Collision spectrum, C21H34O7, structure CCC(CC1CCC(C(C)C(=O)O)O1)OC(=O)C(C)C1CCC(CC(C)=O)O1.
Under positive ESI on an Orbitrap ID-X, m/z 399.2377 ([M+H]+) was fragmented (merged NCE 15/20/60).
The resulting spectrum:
- m/z: 201.113; Int: 100
- m/z: 183.102; Int: 65
- m/z: 199.133; Int: 51
- m/z: 181.123; Int: 45
- m/z: 81.070; Int: 45
- m/z: 165.091; Int: 41
- m/z: 127.075; Int: 37
- m/z: 43.018; Int: 24
- m/z: 95.085; Int: 21
- m/z: 55.054; Int: 18
- m/z: 143.071; Int: 17
- m/z: 125.096; Int: 16
- m/z: 67.054; Int: 15
- m/z: 123.080; Int: 15
- m/z: 79.054; Int: 11
- m/z: 85.065; Int: 10
